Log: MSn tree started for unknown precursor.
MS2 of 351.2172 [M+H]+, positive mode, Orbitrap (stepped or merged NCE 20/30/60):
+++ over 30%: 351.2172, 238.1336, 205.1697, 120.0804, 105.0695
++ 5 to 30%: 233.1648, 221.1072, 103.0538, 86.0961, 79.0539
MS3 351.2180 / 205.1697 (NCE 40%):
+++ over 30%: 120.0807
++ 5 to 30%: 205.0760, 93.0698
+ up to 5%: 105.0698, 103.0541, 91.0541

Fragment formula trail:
C21H27N4O+, minus C8H6N2O gives C13H21N2+
1. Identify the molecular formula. C21H26N4O
2. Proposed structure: CC(C)(C)C(N)C(=O)NCc1cccc(Cn2cnc3ccccc32)c1
